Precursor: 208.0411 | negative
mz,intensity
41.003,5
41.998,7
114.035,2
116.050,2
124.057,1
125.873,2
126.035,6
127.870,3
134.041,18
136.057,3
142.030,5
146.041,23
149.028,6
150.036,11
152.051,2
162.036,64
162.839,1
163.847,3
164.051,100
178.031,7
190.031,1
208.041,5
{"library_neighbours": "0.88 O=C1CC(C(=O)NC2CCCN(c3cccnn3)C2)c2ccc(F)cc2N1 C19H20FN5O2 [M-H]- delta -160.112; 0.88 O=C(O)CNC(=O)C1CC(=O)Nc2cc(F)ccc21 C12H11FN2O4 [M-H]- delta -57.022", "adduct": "[M-H]-", "candidate_formulas": "C8H10F3NS (-1.1 ppm), C7H13Cl2N3 (-1.3 ppm), C10H8FNO3 (-2.1 ppm), C13H7NO2 (+3.3 ppm); 6 CHNOPSFCl formulas within 5 ppm", "formula": "C10H8FNO3", "fragments": "164.051 C9H7FNO-; 162.036 C9H5FNO-; 150.036 C8H5FNO-; 146.041 C9H5FN-; 134.041 C8H5FN-", "smiles": "O=C1CC(C(=O)O)c2ccc(F)cc2N1", "instrument": "Orbitrap ID-X", "collision_energy": "stepped or merged NCE 15/20/60"}
